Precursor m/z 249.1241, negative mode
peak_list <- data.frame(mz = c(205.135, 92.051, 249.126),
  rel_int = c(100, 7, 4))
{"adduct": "[M-H]-", "neutral_mass": "250.1317", "formula": "C13H18N2O3", "groups": "carboxylic acid; amide; pyridine", "name": "2-methyl-6-[(3-methylbutan-2-yl)carbamoyl]pyridine-3-carboxylic acid", "smiles": "Cc1nc(C(=O)NC(C)C(C)C)ccc1C(=O)O", "instrument": "Bruker timsTOF Pro 2", "collision_energy": "20 eV", "ccs": "168.8"}
